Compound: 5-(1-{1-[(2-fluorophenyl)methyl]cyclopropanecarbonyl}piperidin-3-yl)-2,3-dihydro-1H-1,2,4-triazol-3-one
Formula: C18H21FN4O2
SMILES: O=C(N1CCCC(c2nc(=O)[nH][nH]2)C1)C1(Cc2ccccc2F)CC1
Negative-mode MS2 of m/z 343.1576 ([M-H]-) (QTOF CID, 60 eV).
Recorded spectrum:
strong (>30%): 165.077 [C7H9N4O-] 167.094 [C7H11N4O-]
medium (5-30%): 95.030 [C6H4F-] 110.036 [C4H4N3O-] 117.045 137.046 [C5H5N4O-] 138.067 [C6H8N3O-]
weak (<5%): 75.024 [C6H3-] 109.077 119.031 [C8H4F-] 144.047 172.078
Collision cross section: 181.5
